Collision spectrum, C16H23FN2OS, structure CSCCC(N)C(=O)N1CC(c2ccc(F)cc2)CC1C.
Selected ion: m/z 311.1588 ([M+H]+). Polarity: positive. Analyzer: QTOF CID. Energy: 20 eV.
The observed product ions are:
+++, >30% | 104.053 [C4H10NS+] 180.119 [C11H15FN+] 263.157 [C15H23N2S+] 311.160 [C16H24FN2OS+]
+, <5% | 294.129
CCS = 179.8
